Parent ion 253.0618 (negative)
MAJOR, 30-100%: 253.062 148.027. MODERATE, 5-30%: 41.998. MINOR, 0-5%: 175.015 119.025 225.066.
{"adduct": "[M-H]-", "candidate_formulas": "C14H10N2O3 (-0.3 ppm), C7H16ClN4O2P (-3.4 ppm), C11H11FN2O4 (-4.8 ppm); 14 CHNOPSFCl formulas within 5 ppm", "formula": "C14H10N2O3", "fragments": "175.015 C8H3N2O3-, 148.027 C7H4N2O2-, 41.998 CNO-", "rdbe": "11", "groups": "amide; benzene ring", "smiles": "O=C(Nc1ccc2oc(=O)[nH]c2c1)c1ccccc1", "instrument": "Orbitrap ID-X", "collision_energy": "merged NCE 20/45/60"}
